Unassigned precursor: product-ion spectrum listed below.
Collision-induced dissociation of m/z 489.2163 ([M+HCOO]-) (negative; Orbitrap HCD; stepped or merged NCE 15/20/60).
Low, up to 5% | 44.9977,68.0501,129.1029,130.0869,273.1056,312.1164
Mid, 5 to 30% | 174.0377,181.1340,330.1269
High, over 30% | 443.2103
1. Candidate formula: C23H32N4O3S
2. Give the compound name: E3 ligase Ligand 1A
3. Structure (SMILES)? Cc1ncsc1-c1ccc(C(C)NC(=O)C2CC(O)CN2C(=O)C(N)C(C)(C)C)cc1
